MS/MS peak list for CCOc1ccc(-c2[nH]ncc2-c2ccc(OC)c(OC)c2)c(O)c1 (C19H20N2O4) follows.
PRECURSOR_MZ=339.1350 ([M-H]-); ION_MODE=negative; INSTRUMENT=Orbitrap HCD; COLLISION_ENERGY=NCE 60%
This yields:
medium [5-30%]:
295.0727
large [30-100%]:
208.0639, 236.0590, 252.0537, 267.0774, 280.0489, 281.0930, 309.0882
